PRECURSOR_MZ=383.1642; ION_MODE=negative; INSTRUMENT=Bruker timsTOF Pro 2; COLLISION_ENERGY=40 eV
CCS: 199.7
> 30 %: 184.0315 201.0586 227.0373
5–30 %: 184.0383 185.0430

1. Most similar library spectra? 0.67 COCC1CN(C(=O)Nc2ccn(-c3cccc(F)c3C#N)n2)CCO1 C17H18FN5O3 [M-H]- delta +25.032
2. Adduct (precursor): [M-H]-
3. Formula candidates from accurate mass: C19H21FN6O2 (+1.2 ppm), C18H28F4O2S (-8.2 ppm), C24H21FN4 (-9.2 ppm); 91 CHNOPSFCl formulas within 10 ppm
4. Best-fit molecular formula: C19H21FN6O2
5. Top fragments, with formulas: 227.0373 C11H4FN4O-; 201.0586 C10H6FN4-; 184.0315 C10H3FN3-
6. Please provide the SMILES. CN(C(=O)Nc1ccn(-c2cccc(F)c2C#N)n1)C1CCN2CCOC1C2
7. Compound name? 3-[1-(2-cyano-3-fluorophenyl)-1H-pyrazol-3-yl]-1-methyl-1-{4-oxa-1-azabicyclo[3.3.1]nonan-6-yl}urea
